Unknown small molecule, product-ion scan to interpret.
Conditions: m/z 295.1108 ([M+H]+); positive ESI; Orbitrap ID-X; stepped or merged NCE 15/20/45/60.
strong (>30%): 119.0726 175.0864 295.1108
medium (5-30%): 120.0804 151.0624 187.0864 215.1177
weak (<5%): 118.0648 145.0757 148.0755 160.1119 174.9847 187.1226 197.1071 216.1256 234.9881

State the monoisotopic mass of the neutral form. 294.1038
Write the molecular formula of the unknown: C14H18N2O3S
Which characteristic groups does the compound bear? amide; sulfone; pyridine; pyrrolidine
Can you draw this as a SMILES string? CS(=O)(=O)C1CCN(C(=O)c2ccnc(C3CC3)c2)C1
